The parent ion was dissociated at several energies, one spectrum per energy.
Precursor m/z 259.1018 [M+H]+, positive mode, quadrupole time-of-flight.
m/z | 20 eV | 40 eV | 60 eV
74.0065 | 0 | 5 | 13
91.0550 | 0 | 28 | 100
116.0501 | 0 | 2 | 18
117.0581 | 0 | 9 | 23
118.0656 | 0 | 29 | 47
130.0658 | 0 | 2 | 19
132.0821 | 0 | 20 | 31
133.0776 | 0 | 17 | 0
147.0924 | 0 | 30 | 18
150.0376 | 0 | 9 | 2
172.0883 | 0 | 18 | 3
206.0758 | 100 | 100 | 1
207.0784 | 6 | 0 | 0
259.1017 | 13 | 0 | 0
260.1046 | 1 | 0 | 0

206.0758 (C10H12N3S+) dominates at low energy and 91.0550 (C7H7+) at high energy.
{"fragments": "206.0758 C10H12N3S+, 172.0883 C10H10N3+, 91.0550 C7H7+", "formula": "C13H14N4S", "smiles": "Cc1ccc(-c2nnc(SCCC#N)n2C)cc1"}
